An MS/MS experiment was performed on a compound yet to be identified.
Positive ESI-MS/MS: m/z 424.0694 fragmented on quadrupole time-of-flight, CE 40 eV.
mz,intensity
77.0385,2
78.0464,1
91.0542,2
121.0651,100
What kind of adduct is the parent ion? [M+H]+. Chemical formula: C18H22BrN3O2S. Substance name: 1-(5-bromo-2-methyl-1,3-thiazole-4-carbonyl)-4-[(4-methoxyphenyl)methyl]-1,4-diazepane. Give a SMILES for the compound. c1(C)nc(C(=O)N2CCCN(Cc3ccc(OC)cc3)CC2)c(Br)s1.
